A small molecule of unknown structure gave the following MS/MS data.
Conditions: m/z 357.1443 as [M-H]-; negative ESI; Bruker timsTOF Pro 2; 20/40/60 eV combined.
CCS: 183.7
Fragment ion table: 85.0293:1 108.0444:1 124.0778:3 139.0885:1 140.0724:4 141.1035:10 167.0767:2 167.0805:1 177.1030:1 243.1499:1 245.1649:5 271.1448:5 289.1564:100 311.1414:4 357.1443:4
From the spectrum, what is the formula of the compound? C19H22N2O5
Connectivity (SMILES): O1CCC(N2CCC(NC(=O)c3cc4cccc(OC)c4o3)C2=O)CC1
